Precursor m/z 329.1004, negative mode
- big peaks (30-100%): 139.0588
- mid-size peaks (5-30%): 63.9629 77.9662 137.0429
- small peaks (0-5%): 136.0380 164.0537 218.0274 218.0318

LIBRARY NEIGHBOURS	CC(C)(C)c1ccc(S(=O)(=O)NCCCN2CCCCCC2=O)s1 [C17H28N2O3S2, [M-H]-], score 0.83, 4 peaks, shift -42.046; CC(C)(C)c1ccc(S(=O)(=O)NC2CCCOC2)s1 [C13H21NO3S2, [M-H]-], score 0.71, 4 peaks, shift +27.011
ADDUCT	[M-H]-
NEUTRAL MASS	330.1072
FORMULA	C14H22N2O3S2
FRAGMENTS	218.0318 C8H12NO2S2-, 139.0588 C8H11S-, 137.0429 C8H9S-, 77.9662 NO2S-, 63.9629 O2S-
RDBE	5
GROUPS	amide, sulfonamide, thiophene
SMILES	CC(C)(C)c1ccc(S(=O)(=O)NC2(CC(N)=O)CCC2)s1
NAME	2-[1-(5-tert-butylthiophene-2-sulfonamido)cyclobutyl]acetamide
INSTRUMENT	Bruker timsTOF Pro 2
COLLISION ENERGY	60 eV
CCS	179.4
